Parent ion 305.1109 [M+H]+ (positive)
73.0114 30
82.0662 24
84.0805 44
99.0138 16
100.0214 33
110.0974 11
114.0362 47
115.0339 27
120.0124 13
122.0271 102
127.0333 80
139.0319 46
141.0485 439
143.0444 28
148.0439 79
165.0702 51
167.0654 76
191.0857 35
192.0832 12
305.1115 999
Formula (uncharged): C11H20N4O2S2. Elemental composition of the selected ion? C11H21N4O2S2+. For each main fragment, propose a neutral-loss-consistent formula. 141.0485 C6H9N2S+; 127.0333 C5H7N2S+; 122.0271 C3H8NO2S+. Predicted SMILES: Cc1csc(N2CCN(CCCS(N)(=O)=O)CC2)n1. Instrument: Bruker timsTOF Pro 2. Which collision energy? stepped 20/40/60 eV. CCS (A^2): 166.4.
